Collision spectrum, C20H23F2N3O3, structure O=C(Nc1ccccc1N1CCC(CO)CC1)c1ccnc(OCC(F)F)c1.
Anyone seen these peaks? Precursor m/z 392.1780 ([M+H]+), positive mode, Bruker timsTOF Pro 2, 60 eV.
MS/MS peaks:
| m/z | rel. int. | ion |
|---|---|---|
| 83.030 | 45 | C2H5F2O+ |
| 119.061 | 74 |  |
| 131.031 | 38 |  |
| 158.042 | 100 | C7H6F2NO+ |
| 171.092 | 53 |  |
| 173.108 | 63 |  |
| 186.037 | 53 | C8H6F2NO2+ |
| 203.119 | 56 |  |
Ion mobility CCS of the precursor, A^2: 197.3
